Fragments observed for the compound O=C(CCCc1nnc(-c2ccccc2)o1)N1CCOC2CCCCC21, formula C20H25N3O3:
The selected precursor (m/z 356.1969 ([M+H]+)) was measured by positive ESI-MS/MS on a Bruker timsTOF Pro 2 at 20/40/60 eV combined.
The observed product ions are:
'356.1975','3'
'215.0833','100'
'187.0873','32'
'142.1235','4'
'119.0609','2'
'105.0342','9'
'104.0498','2'
'77.0389','2'
